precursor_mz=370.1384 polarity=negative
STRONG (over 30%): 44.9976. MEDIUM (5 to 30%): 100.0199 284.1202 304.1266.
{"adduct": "[M+HCOO]-", "formula": "C16H18F3N3O", "smiles": "Cn1nccc1-c1ccc(CCNC(=O)CCC(F)(F)F)cc1", "instrument": "Orbitrap ID-X", "collision_energy": "NCE 20%"}
